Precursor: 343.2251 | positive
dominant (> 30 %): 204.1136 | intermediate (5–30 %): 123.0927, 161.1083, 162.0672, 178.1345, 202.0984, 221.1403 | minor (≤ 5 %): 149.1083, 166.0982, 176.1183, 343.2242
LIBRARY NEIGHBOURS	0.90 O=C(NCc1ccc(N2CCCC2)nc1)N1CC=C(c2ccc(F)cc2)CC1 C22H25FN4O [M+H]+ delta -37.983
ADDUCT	[M+H]+
NEUTRAL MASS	342.2168
FORMULA	C18H26N6O
FRAGMENTS	204.1136 C11H14N3O+; 161.1083 C10H13N2+; 123.0927 C7H11N2+
SMILES	Cc1c(C(C)NC(=O)NCc2ccc(N3CCCC3)nc2)cnn1C
INSTRUMENT	Bruker timsTOF Pro 2
COLLISION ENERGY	40 eV
CCS	179.2
